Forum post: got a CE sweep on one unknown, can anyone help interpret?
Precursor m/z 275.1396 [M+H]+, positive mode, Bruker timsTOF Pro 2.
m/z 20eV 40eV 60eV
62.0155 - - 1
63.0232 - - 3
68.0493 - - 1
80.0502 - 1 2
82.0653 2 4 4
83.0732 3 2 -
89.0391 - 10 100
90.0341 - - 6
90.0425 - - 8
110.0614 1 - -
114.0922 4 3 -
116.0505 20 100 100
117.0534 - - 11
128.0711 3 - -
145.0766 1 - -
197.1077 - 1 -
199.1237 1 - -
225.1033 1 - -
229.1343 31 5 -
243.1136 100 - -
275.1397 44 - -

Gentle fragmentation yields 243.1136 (C14H15N2O2+) as the main ion, while stronger fragmentation makes 89.0391 (C7H5+) the main ion.
1. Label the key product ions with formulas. 243.1136 C14H15N2O2+; 229.1343 C14H17N2O+; 116.0505 C8H6N+; 89.0391 C7H5+
2. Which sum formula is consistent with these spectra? C15H18N2O3
3. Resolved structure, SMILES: COCC1(C(=O)O)CCCN1Cc1cccc(C#N)c1
